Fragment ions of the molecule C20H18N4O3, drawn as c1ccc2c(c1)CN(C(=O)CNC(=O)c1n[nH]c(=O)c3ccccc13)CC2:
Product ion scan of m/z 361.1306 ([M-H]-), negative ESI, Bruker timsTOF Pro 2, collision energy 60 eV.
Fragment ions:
above 30% of base peak	145.041
5-30%	102.035,117.046,127.031
below 5%	117.034
Ion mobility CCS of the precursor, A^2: 188.1
